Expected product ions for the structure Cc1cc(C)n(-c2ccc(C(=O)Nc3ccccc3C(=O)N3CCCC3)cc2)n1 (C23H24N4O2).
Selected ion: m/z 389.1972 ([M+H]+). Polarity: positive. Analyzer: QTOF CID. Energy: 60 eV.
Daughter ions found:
mz 72.0808 abund 16.1 C4H10N+
mz 90.0340 abund 21.2 C6H4N+
mz 103.0547 abund 12.5
mz 128.0617 abund 5.1
mz 130.0653 abund 50.3 C9H8N+
mz 132.0681 abund 10.9 C8H8N2+
mz 144.0799 abund 13.2 C10H10N+
mz 146.0242 abund 31.2 C8H4NO2+
mz 154.0643 abund 3.5 C11H8N+
mz 155.0578 abund 3.7
mz 156.0691 abund 8.5 C10H8N2+
mz 158.0582 abund 13.9 C10H8NO+
mz 170.0846 abund 8.0 C11H10N2+
mz 171.0914 abund 48.5 C11H11N2+
mz 199.0873 abund 100.0 C12H11N2O+
mz 318.1241 abund 3.5 C19H16N3O2+
